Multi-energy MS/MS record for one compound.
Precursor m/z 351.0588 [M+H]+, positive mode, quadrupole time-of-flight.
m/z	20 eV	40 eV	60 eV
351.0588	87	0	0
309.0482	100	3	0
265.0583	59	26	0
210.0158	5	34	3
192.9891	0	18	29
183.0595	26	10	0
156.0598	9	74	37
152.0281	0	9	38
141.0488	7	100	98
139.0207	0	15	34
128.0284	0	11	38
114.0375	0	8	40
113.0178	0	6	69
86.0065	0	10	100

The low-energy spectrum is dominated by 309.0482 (C12H13N4O2S2+), the high-energy spectrum by 86.0065 (C3H4NS+).
- Which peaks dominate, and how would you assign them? 309.0482 C12H13N4O2S2+; 265.0583 C11H13N4S2+; 183.0595 C8H11N2OS+; 141.0488 C6H9N2S+; 113.0178 C4H5N2S+; 86.0065 C3H4NS+
- What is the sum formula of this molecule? C14H14N4O3S2
- Elucidated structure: CCN(C(C)=O)c1nc(Cn2nc(-c3cccs3)oc2=O)cs1
